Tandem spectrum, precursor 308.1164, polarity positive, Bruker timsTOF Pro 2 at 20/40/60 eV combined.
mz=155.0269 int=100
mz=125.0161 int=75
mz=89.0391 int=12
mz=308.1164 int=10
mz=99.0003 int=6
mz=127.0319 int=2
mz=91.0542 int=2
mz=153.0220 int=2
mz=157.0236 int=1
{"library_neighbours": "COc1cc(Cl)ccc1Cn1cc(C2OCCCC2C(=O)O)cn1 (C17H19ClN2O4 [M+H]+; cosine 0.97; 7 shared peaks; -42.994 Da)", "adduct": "[M+H]+", "candidate_formulas": "C8H17F4N5OS (+0.4 ppm), C15H18ClN3O2 (+1.2 ppm), C13H22FNO2S2 (+5.0 ppm), C10H15F6N3O (-9.1 ppm); 42 CHNOPSFCl formulas within 10 ppm", "formula": "C15H18ClN3O2", "fragments": "155.0269 C8H8ClO+, 125.0161 C7H6Cl+, 99.0003 C5H4Cl+, 89.0391 C7H5+", "diagnostic_ions": "125.0161 = chlorobenzyl", "smiles": "COc1cc(Cl)ccc1CN1CCC(c2nc(C)no2)C1"}
